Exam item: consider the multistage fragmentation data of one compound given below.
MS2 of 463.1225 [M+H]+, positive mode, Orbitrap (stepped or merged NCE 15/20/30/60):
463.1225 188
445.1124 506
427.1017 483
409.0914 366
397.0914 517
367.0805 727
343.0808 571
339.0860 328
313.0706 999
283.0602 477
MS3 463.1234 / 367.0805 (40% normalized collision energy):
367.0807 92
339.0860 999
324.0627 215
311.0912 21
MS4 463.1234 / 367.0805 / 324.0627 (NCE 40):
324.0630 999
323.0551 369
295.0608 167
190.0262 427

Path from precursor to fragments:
C22H23O11+, minus C2H8O4 gives C20H15O7+, minus C2H3O gives C18H12O6+
Question: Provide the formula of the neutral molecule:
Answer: C22H22O11
Question: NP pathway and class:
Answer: Shikimates and Phenylpropanoids; Flavonoids
Question: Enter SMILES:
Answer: COc1cc2oc(-c3ccc(O)c(O)c3)cc(=O)c2c(O)c1C1OC(CO)C(O)C(O)C1O
Question: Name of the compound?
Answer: Swertiajaponin
Question: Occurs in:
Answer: Swertia japonica, Swertia leducii, among others
